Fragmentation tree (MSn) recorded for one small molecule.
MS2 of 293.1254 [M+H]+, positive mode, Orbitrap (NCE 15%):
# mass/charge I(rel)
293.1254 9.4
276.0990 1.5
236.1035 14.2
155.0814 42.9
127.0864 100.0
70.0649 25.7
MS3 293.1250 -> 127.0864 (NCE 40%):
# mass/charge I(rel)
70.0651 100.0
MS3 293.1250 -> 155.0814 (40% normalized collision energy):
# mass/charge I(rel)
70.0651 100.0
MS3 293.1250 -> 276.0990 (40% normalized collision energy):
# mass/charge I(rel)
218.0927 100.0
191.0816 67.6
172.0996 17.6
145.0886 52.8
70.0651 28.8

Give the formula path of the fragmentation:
C13H17N4O4+ -(C7H6N2O3)-> C6H11N2O+
C13H17N4O4+ -(C6H6N2O2)-> C7H11N2O2+
C13H17N4O4+ -(H3N)-> C13H14N3O4+
Question: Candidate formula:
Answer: C13H16N4O4
Question: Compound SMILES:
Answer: NCC(=O)N1CCCC1C(=O)Nc1ccc([N+](=O)[O-])cc1
